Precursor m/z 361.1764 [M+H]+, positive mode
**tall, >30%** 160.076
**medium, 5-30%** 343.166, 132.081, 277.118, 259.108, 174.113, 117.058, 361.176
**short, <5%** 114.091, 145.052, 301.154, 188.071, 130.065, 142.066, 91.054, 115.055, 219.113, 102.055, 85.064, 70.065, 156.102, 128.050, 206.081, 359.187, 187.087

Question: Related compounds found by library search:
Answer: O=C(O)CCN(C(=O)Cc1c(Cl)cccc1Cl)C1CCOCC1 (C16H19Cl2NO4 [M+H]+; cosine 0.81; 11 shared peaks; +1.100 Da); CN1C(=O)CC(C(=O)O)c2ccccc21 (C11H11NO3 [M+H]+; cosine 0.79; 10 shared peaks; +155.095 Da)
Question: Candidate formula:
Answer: C19H24N2O5
Question: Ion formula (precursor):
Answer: C19H25N2O5+
Question: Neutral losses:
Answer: H2O (water) to 343.166
Question: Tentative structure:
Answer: CN1C(=O)CC(C(=O)N(CCC(=O)O)C2CCOCC2)c2ccccc21
Question: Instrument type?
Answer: Bruker timsTOF Pro 2
Question: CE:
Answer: stepped 20/40/60 eV
Question: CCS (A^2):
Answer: 179.5
